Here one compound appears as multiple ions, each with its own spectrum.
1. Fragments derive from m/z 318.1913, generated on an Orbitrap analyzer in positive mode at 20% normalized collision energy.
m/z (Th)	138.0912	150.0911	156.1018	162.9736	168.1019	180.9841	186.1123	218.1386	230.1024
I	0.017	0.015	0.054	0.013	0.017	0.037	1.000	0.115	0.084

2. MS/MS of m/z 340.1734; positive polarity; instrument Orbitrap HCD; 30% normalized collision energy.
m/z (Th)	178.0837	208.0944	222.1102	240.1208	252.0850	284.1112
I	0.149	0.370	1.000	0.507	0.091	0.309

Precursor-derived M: 317.1840 from 318.1913 as [M+H]+, 317.1842 from 340.1734 as [M+Na]+.
1. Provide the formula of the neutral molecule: C15H27NO6
2. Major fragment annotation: from the [M+H]+ precursor, 230.1024 C10H16NO5+; 218.1386 C10H20NO4+; 186.1123 C9H16NO3+; 156.1018 C8H14NO2+
3. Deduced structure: COCOC(C(C)C(=O)O)C1CCCN1C(=O)OC(C)(C)C
4. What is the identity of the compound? Monomethyl auristatin E intermediate-2
